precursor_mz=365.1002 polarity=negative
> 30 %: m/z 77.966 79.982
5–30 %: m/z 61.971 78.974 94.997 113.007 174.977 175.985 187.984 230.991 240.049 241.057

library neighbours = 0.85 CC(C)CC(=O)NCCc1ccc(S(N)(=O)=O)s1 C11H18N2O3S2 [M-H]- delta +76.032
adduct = [M-H]-
neutral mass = 366.1072
formula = C17H22N2O3S2
fragments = 175.985 C5H6NO2S2-; 79.982 H2NO2S-; 77.966 NO2S-
smiles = CCCC(C(=O)NCCc1ccc(S(N)(=O)=O)s1)c1ccccc1
instrument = Bruker timsTOF Pro 2
collision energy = 40 eV
ccs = 185.7
